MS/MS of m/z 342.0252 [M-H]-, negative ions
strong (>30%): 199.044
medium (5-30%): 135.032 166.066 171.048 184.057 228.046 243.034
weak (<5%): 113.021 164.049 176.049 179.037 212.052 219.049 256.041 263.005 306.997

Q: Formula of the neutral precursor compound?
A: C14H11F2NO5S
Q: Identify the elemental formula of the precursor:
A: C14H10F2NO5S-
Q: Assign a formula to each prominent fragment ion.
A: 306.997 C13H6FNO5S-; 135.032 C7H5NO2-; 113.021 C6H3F2-
Q: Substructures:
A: carboxylic acid; methoxy; aniline nitrogen; sulfonamide; benzene ring; aryl fluoride
Q: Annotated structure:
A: COc1cc(F)cc(F)c1S(=O)(=O)Nc1ccc(C(=O)O)cc1
Q: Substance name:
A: 4-(2,4-difluoro-6-methoxybenzenesulfonamido)benzoic acid
Q: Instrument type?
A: Bruker timsTOF Pro 2
Q: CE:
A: 40 eV
Q: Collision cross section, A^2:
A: 169.3
